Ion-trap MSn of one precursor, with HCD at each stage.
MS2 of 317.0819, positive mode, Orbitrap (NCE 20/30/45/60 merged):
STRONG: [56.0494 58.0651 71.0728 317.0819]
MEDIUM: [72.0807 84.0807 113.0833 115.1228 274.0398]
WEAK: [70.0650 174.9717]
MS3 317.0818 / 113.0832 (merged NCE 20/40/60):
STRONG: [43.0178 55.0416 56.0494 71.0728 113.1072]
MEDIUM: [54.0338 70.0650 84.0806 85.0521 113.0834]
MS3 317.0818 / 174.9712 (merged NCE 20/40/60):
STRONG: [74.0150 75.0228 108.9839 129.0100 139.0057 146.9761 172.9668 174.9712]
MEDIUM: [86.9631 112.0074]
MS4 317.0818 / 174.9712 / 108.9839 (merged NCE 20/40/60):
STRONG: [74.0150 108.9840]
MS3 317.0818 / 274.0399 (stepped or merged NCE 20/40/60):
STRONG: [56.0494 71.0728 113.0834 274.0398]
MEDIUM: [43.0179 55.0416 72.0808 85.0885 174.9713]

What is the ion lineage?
C14H19Cl2N2O2+, minus C8H8Cl2NO gives C6H11NO+
C14H19Cl2N2O2+, minus C7H14N2O gives C7H5Cl2O+, minus CH3ClO gives C6H2Cl+
C14H19Cl2N2O2+, minus C2H5N gives C12H14Cl2NO2+
1. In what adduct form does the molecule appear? [M+H]+
2. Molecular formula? C14H18Cl2N2O2
3. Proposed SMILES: CCN1CCN(C(=O)COc2ccc(Cl)cc2Cl)CC1
